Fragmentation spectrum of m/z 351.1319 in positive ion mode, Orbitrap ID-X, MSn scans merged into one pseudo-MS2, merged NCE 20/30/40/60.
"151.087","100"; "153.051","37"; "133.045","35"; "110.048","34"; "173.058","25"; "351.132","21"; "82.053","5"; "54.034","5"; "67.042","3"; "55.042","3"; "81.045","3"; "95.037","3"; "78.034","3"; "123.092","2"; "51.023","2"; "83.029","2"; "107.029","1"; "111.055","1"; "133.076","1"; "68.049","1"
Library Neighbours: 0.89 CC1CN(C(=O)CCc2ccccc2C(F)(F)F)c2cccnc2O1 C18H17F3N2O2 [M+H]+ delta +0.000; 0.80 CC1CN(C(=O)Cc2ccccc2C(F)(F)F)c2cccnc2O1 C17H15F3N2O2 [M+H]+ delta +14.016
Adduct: [M+H]+
Candidate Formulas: C18H17F3N2O2 (+1.2 ppm), C16H28ClO2PS (+2.9 ppm), C15H19ClN6O2 (-3.4 ppm); 45 CHNOPSFCl formulas within 5 ppm
Formula: C18H17F3N2O2
Fragments: 173.058 C9H8F3+; 153.051 C9H7F2+; 151.087 C8H11N2O+; 133.045 C9H6F+; 110.048 C5H6N2O+
Groups: amide, benzene ring, pyridine, trifluoromethyl
Smiles: CC1CN(C(=O)C(C)c2ccccc2C(F)(F)F)c2cccnc2O1
